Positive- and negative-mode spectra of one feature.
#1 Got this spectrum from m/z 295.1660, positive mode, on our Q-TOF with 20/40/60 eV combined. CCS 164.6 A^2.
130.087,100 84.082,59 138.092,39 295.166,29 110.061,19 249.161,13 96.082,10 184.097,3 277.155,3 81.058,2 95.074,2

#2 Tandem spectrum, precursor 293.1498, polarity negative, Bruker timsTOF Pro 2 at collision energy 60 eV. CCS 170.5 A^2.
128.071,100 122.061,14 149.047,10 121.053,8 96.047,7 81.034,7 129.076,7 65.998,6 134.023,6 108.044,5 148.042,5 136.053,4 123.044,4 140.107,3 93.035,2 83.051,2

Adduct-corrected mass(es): 294.1587 from 295.1660 as [M+H]+; 294.1571 from 293.1498 as [M-H]-.
FORMULA	C15H22N2O4
FRAGMENTS	from the [M+H]+ precursor, 249.161 C14H21N2O2+, 138.092 C8H12NO+, 130.087 C6H12NO2+, 110.061 C6H8NO+, 84.082 C5H10N+
SMILES	Cc1noc(C)c1CC(C)C(=O)N1CCCCC1C(=O)O
